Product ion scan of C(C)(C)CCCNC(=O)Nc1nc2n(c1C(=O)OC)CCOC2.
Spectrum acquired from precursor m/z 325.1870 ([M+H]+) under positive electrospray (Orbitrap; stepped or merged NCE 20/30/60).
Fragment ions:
83.0601=2.0
108.0553=3.4
122.0346=3.4
136.0503=10.5
138.0659=14.1
154.0608=3.8
166.0611=73.4
184.0717=4.7
192.0403=3.2
198.0875=100.0
325.1877=3.3
